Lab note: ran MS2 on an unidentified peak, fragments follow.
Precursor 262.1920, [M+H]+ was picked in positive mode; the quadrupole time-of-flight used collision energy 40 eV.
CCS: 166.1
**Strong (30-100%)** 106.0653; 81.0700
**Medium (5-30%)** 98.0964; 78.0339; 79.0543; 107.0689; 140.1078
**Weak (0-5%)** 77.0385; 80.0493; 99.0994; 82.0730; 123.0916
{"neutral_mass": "261.1841", "formula": "C15H23N3O", "rdbe": "6", "smiles": "N(C1CCC(NC(C)=O)CC1)C(C)c1ccccn1"}
